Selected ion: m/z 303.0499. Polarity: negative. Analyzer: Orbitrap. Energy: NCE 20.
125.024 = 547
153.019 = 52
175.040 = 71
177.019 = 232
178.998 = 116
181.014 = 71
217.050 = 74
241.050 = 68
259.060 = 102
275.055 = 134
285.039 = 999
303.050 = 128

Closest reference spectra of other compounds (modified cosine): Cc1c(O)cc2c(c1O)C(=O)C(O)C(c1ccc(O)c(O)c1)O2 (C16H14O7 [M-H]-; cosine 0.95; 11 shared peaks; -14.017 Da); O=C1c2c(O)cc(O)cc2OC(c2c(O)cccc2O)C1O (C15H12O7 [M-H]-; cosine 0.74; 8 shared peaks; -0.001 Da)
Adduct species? [M-H]-
If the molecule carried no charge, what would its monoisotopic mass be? 304.0583
Candidate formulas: C9H21O5PS2 (+1.2 ppm), C9H19ClFN2O2PS (-1.9 ppm), C9H5FN10O2 (-3.0 ppm), C15H12O7 (-3.7 ppm), C8H17O10P (+4.1 ppm); 35 CHNOPSFCl formulas within 5 ppm
Which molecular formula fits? C15H12O7
MS2 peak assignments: 285.039 C15H9O6-; 177.019 C9H5O4-; 125.024 C6H5O3-
Which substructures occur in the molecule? ketone; phenol; alcohol; benzene ring
What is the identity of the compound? Taxifolin
In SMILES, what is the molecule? O=C1c2c(O)cc(O)cc2OC(c2ccc(O)c(O)c2)C1O
Organisms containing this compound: Silybum marianum, Pinus sylvestris and others
